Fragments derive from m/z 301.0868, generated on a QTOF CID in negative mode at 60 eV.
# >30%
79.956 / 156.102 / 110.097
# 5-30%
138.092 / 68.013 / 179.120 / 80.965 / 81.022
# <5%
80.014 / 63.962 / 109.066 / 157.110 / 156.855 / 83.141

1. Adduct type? [M-H]-
2. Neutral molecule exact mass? 302.0936
3. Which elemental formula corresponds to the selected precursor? C12H17N2O5S-
4. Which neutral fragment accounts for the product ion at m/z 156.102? C4H3NO3S
5. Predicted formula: C12H18N2O5S
6. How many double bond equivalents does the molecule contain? 5
7. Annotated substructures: carboxylic acid; sulfonamide; piperidine
8. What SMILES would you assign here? O=C(O)CCC1CCCCN1S(=O)(=O)Cc1ccon1
